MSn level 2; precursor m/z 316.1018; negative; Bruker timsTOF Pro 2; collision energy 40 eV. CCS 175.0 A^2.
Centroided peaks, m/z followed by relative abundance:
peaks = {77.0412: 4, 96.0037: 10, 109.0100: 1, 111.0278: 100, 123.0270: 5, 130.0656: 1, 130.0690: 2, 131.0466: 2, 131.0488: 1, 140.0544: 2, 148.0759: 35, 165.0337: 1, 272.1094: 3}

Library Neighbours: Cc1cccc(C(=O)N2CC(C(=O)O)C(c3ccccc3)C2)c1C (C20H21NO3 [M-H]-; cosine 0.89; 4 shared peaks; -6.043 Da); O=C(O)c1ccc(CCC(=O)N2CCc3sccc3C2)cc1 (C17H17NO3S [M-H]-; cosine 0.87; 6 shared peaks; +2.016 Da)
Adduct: [M-H]-
Candidate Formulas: C17H19NO3S (+1.6 ppm), C12H26Cl2NO2P (+4.0 ppm), C13H21ClN3O2P (+9.7 ppm); 49 CHNOPSFCl formulas within 10 ppm
Formula: C17H19NO3S
Smiles: c1(C(=O)O)ccc(CCC(=O)NCC(C)c2cccs2)cc1
